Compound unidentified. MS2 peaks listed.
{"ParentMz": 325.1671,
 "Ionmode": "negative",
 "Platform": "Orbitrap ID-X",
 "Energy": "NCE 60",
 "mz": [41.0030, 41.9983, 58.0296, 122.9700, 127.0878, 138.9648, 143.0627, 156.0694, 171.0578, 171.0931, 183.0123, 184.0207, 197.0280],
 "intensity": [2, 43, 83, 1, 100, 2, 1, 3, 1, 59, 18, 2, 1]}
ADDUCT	[M-H]-
FORMULA	C18H22N4O2
SMILES	CCc1cc(NC(=O)N2CCCC(C(N)=O)C2)c2ccccc2n1
